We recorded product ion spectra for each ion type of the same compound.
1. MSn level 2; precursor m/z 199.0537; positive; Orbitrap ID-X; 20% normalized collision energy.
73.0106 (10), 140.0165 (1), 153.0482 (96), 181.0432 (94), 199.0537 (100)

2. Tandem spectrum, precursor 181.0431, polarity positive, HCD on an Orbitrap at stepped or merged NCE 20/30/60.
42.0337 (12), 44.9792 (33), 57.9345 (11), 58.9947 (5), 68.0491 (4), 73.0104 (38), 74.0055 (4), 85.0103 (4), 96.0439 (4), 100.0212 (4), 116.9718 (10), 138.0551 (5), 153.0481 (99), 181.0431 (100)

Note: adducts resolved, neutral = 198.0464 from 199.0537 as [M+H]+; 198.0464 from 181.0431 as [M+H-H2O]+.
1. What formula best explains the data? C8H10N2O2S
2. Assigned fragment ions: from the [M+H]+ precursor, 181.0432 C8H9N2OS+, 153.0482 C7H9N2S+
3. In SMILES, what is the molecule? Cc1nsc(NC2CC2)c1C(=O)O
